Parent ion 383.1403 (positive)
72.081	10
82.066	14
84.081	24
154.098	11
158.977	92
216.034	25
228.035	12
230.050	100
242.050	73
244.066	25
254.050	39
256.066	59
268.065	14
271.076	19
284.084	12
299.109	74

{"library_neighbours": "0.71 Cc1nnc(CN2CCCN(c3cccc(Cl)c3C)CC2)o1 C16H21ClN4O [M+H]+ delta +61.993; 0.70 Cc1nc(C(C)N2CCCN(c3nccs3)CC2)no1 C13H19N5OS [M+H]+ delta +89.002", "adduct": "[M+H]+", "neutral_mass": "382.1327", "formula": "C18H24Cl2N4O", "smiles": "Cc1nc(CN2CCCN(CCCc3c(Cl)cccc3Cl)CC2)no1", "instrument": "Bruker timsTOF Pro 2", "collision_energy": "40 eV", "ccs": "186.0"}
